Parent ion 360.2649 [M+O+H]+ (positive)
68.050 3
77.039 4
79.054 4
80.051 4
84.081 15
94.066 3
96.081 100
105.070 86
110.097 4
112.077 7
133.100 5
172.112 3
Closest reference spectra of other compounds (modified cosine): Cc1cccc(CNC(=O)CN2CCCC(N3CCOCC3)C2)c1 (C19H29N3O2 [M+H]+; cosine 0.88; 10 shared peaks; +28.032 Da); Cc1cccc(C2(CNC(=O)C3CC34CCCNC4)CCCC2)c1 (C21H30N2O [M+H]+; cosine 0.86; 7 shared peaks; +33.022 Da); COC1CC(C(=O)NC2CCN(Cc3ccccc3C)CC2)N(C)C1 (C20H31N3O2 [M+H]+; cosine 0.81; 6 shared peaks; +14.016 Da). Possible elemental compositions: C21H33N3O (+1.0 ppm), C11H31F2N9O (+2.2 ppm), C18H34FN3O2 (-2.3 ppm), C19H38NO2P (-3.8 ppm), C20H38ClNO (-4.3 ppm); 8 CHNOPSFCl formulas within 10 ppm. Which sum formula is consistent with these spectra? C21H33N3O. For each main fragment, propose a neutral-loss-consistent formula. 133.100 C10H13+, 112.077 C6H10NO+, 105.070 C8H9+, 96.081 C6H10N+, 84.081 C5H10N+. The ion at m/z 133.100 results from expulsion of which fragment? C11H21N3O2. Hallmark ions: 84.081 = tetrahydropyridinium (piperidine type), 77.039 = phenyl. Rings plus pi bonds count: 7. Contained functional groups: amide, tertiary amine, benzene ring, piperidine, pyrrolidine. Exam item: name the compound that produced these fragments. N-[1-(2-methylphenyl)propan-2-yl]-2-[3-(pyrrolidin-1-yl)piperidin-1-yl]acetamide. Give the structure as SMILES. Cc1ccccc1CC(C)NC(=O)CN1CCCC(N2CCCC2)C1. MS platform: Bruker timsTOF Pro 2. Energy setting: 60 eV. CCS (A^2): 186.6.
